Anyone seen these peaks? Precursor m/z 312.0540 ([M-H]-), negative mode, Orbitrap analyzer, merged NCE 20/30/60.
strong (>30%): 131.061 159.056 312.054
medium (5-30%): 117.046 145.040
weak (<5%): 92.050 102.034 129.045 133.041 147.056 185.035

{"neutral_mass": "313.0618", "fragments": "159.056 C9H7N2O-, 145.040 C8H5N2O-, 131.061 C8H7N2-", "formula": "C16H12ClN3O2", "smiles": "O=C(Cn1c(=O)cnc2ccccc21)Nc1ccc(Cl)cc1"}
